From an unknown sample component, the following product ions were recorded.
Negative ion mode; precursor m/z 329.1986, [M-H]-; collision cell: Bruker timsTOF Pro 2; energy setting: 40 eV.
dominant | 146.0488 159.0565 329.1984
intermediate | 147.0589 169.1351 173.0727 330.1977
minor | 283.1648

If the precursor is [M-H]-, then M = 329.1986 + 1.0073 = 330.2059 Da.
Candidates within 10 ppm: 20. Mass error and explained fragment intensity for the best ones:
C18H26N4O2 +0.9 ppm, 91%
C13H27ClN8 +3.5 ppm, 87%
C14H22N10 +9.0 ppm, 63%
Assigned: C18H26N4O2; ppm error +0.9; rings + double bonds 8.
Interpreting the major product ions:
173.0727 C10H9N2O-, loss of C8H16N2O
169.1351 C9H17N2O-, loss of C9H8N2O
159.0565 C9H7N2O-, loss of C9H18N2O
146.0488 C8H6N2O-, loss of C10H19N2O
Fragment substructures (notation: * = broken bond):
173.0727 *CCCc1ccc2[nH]c(=O)[nH]c2c1
169.1351 *CC(=O)N1CCCC(C)C1CN
159.0565 *CCc1ccc2[nH]c(=O)[nH]c2c1
146.0488 *Cc1ccc2[nH]c(=O)[nH]c2c1
Answer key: 5-{4-[2-(aminomethyl)-3-methylpiperidin-1-yl]-4-oxobutyl}-2,3-dihydro-1H-1,3-benzodiazol-2-one (C18H26N4O2); SMILES CC1CCCN(C(=O)CCCc2ccc3[nH]c(=O)[nH]c3c2)C1CN
